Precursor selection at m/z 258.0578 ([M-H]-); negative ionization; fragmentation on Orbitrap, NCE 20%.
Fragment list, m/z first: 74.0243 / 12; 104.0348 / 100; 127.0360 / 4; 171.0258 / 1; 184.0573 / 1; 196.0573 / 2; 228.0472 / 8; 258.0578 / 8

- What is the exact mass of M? 259.0656
- Report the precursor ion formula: C11H10F2NO4-
- Annotate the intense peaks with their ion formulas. 228.0472 C10H8F2NO3-, 127.0360 C7H5F2-, 104.0348 C3H6NO3-, 74.0243 C2H4NO2-
- Fragment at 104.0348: C3H6NO3-
- Losses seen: CH2O (formaldehyde) to 228.0472
- Are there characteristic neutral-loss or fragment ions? 74.0243 = glycinate
- Top-ranked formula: C11H11F2NO4
- Ring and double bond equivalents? 6
- Anyone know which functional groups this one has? carboxylic acid, amide, alcohol, benzene ring, aryl fluoride
- What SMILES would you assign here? O=C(Cc1ccc(F)c(F)c1)NC(CO)C(=O)O
